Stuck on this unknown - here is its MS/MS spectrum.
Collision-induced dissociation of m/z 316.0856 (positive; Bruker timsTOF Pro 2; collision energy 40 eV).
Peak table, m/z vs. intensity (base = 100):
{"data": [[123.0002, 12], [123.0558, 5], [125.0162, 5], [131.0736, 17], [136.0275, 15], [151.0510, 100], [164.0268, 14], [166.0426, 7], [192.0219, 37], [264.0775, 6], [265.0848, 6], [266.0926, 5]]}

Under [M+H]+, neutral M equals 316.0856 - 1.0073 = 315.0783 Da.
The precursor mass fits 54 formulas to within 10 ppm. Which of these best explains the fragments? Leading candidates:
C9H14ClN9S +0.6 ppm, 100%
C11H11F2N5O4 +1.3 ppm, 100%
C16H14ClN3O2 +2.8 ppm, 97%
C15H14N3O3P +3.3 ppm, 100%
Peak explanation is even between C16H14ClN3O2 and C9H14ClN9S. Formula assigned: C16H14ClN3O2 (+2.8 ppm, RDBE 11).
With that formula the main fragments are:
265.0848 C15H11N3O2+, loss of CH4Cl
264.0775 C15H10N3O2+, loss of CH5Cl
192.0219 C10H7ClNO+, loss of C6H8N2O
166.0426 C9H9ClN+, loss of C7H6N2O2
164.0268 C9H7ClN+, loss of C7H8N2O2
151.0510 C7H7N2O2+, loss of C9H8ClN
131.0736 C9H9N+, loss of C7H6ClN2O2
Annotated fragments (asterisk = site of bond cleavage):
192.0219 *C(=O)c1c(Cl)c2ccccc2n1C
166.0426 *c1c(Cl)c2ccccc2n1C
164.0268 *c1c(Cl)c2ccccc2n1C
151.0510 *C(=O)Nc1cnccc1OC
This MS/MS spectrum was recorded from COc1ccncc1NC(=O)c1c(Cl)c2ccccc2n1C, which has the formula C16H14ClN3O2.
